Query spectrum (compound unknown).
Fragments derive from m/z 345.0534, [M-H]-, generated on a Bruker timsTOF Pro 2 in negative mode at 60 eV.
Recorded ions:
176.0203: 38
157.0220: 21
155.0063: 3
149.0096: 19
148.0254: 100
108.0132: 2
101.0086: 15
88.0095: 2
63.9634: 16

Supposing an [M-H]- ion, M works out to 345.0534 + 1.0073 = 346.0607 Da.
Formula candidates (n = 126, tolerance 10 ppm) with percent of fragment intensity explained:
C15H17F2O3PS +0.8 ppm, 100%
C14H13F3N2O3S +2.2 ppm, 100%
C12H10N8O3S +2.9 ppm, 100%
Equally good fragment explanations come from C14H13F3N2O3S and C12H10N8O3S. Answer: C14H13F3N2O3S, with +2.2 ppm error and RDBE 8.
Formulas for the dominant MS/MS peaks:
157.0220 C6H3F2N2O-, loss of C8H9FO2S
155.0063 C6HF2N2O-, loss of C8H11FO2S
63.9634 O2S-, loss of C14H12F3N2O
Annotation: Cc1cccc(CS(=O)(=O)Nc2cc(C(F)(F)F)c[nH]c2=O)c1, C14H13F3N2O3S
